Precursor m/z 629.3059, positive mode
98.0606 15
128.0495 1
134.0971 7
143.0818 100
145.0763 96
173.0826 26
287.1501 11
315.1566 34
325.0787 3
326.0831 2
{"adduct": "[2M+H]+", "formula": "C15H18N6O2", "smiles": "CC(NC(=O)C1CCCC(=O)N1)c1ccc(-c2nn[nH]n2)cc1", "instrument": "Bruker timsTOF Pro 2", "collision_energy": "40 eV", "ccs": "236.1"}
